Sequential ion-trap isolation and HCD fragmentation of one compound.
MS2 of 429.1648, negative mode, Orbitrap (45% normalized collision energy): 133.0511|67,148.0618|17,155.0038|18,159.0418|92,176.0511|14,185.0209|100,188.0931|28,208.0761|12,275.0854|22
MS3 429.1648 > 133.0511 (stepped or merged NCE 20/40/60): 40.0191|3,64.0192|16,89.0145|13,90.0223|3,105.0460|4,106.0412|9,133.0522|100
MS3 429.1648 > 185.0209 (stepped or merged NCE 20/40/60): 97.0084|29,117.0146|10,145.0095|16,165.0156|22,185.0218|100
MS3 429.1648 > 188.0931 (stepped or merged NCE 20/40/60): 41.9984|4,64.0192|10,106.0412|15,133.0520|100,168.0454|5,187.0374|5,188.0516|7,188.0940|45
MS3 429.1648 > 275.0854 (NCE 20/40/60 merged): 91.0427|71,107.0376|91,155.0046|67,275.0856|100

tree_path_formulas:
C21H20F3N6O- -(C15H15F3N2O)-> C6H5N4-
C21H20F3N6O- -(C12H10F3NO)-> C9H10N5-
1. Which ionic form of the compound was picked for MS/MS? [M-H]-
2. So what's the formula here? C21H21F3N6O
3. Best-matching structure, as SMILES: Cc1nnc2ccc(N3CC4CN(C(=O)Cc5cccc(C(F)(F)F)c5)CC4C3)nn12
